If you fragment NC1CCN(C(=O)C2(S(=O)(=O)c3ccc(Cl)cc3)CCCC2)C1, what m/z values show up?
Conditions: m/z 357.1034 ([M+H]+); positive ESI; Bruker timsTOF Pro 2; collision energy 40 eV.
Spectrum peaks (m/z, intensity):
{"ms2": [[68.050, 9, "C4H6N+"], [70.065, 11, "C4H8N+"], [85.077, 11, "C4H9N2+"], [86.084, 9, "C4H10N2+"], [87.092, 29, "C4H11N2+"], [95.050, 70, "C6H7O+"], [96.057, 13, "C6H8O+"], [130.972, 9, "C5H4ClS+"], [154.111, 32, "C8H14N2O+"], [158.967, 91, "C6H4ClOS+"], [181.134, 69, "C10H17N2O+"], [182.142, 100, "C10H18N2O+"]]}
CCS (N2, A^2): 181.1
